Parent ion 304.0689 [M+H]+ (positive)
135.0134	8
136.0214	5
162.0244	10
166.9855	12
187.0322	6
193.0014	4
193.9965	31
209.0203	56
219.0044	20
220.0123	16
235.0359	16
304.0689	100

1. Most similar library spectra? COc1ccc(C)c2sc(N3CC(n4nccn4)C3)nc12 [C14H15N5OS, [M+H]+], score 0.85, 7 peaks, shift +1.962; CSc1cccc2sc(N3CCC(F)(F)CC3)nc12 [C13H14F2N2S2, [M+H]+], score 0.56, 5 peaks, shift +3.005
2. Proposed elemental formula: C13H13N5S2
3. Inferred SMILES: CSc1cccc2sc(N3CC(n4nccn4)C3)nc12
4. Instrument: Orbitrap ID-X
5. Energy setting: stepped or merged NCE 20/45/60
